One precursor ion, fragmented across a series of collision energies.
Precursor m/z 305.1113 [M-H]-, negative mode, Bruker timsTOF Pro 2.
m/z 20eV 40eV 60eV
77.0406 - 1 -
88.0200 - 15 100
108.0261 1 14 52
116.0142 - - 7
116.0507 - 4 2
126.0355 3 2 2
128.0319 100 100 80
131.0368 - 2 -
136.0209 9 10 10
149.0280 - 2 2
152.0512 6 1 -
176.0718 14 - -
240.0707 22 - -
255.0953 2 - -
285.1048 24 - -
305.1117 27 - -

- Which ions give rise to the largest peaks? 285.1048 C16H14FN2O2-; 240.0707 C14H9FN2O-; 176.0718 C10H10NO2-; 136.0209 C7H3FNO-; 128.0319 C6H4F2N-
- Proposed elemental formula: C16H16F2N2O2
- Canonical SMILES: O=C(CN(CCO)c1ccccc1)Nc1ccc(F)cc1F
